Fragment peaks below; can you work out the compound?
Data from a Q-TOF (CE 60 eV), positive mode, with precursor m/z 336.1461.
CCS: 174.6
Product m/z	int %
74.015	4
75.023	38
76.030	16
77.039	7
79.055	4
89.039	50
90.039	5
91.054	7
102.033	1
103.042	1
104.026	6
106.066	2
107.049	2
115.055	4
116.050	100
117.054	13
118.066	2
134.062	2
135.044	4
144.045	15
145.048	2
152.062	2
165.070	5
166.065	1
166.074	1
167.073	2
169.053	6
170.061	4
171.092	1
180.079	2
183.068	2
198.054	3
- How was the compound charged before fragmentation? [M+H]+
- Which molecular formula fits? C18H17N5O2
- Deduced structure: CNC(=O)c1ccc(NC(=O)c2cccc(-n3ccnn3)c2)c(C)c1
